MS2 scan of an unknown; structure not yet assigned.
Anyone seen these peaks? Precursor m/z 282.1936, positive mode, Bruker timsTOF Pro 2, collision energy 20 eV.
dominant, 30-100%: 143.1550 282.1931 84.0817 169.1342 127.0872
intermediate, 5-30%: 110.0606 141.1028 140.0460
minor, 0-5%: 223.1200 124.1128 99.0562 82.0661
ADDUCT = [M+H]+
FORMULA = C13H23N5O2
GROUPS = secondary amine; urea; piperidine
SMILES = c1(C)noc(CNC(=O)N2CCC(NC(C)C)CC2)n1
